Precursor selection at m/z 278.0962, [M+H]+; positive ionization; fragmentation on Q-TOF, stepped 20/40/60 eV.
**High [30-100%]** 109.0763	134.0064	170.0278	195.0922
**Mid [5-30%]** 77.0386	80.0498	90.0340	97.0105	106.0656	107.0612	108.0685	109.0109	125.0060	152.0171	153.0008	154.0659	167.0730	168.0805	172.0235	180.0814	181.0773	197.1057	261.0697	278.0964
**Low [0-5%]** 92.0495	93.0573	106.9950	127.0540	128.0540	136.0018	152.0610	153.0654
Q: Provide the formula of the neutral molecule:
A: C13H15N3O2S
Q: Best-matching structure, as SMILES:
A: Cc1ccncc1NS(=O)(=O)c1ccccc1CN
